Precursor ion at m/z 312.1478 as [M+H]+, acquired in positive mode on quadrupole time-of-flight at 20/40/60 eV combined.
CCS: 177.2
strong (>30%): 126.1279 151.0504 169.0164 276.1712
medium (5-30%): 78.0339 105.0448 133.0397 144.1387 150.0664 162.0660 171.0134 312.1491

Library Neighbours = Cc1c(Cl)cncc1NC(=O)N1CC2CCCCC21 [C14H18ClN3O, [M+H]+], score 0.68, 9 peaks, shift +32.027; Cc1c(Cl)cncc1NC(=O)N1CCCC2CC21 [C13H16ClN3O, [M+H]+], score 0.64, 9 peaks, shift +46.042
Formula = C15H22ClN3O2
Precursor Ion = C15H23ClN3O2+
Neutral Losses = ClH (hydrogen chloride) to 276.1712
Name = N-(5-chloro-4-methylpyridin-3-yl)-4-(2-hydroxyethyl)azepane-1-carboxamide
Smiles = Cc1c(Cl)cncc1NC(=O)N1CCCC(CCO)CC1
